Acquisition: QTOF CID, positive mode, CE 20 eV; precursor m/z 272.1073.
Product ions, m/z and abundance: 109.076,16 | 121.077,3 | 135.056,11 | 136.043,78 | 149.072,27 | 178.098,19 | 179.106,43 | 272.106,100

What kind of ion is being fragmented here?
[M+H]+
Neutral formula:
C11H17N3O3S
For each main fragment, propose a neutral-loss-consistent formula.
178.098 C9H12N3O+; 149.072 C8H9N2O+; 136.043 C4H10NO2S+; 135.056 C7H7N2O+; 109.076 C6H9N2+
Structure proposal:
CCS(=O)(=O)N(C)CC(=O)Nc1ccc(C)cn1
What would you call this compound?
2-(N-methylethanesulfonamido)-N-(5-methylpyridin-2-yl)acetamide
